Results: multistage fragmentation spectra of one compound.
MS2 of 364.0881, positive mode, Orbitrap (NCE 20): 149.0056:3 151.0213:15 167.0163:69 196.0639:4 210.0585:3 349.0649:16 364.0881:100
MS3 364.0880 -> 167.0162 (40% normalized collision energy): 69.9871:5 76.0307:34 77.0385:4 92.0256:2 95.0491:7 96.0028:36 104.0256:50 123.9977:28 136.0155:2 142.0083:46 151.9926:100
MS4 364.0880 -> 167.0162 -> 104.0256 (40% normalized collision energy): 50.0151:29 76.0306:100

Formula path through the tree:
C17H19ClN3O2S+ -(C9H12ClN3)-> C8H7O2S+ -(CH3OS)-> C7H4O+
{"adduct": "[M+H]+", "formula": "C17H18ClN3O2S", "smiles": "C[S+]([O-])c1cccc(C(=O)N2CCN(c3ccc(Cl)cn3)CC2)c1"}
